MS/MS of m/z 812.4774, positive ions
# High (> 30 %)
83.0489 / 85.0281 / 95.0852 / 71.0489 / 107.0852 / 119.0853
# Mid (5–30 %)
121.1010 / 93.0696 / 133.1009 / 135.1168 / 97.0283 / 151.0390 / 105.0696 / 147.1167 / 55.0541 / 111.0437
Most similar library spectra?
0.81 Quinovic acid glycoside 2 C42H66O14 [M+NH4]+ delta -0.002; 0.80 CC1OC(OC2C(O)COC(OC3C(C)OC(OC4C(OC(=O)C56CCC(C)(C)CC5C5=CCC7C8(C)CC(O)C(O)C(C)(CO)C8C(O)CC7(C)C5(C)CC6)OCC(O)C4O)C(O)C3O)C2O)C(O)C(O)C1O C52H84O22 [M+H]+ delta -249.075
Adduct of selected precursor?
[M+NH4]+
Which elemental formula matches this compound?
C42H66O14
Biosynthetic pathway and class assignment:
Terpenoids; Triterpenoids
What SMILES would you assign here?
CC1CCC2(C(=O)O)CCC3(C(=O)O)C(=CCC4C5(C)CCC(OC6OC(C)C(OC7OC(CO)C(O)C(O)C7O)C(O)C6O)C(C)(C)C5CCC43C)C2C1C
Taxonomic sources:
Adina rubella
Instrument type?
Orbitrap ID-X
Energy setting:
60% (normalized)
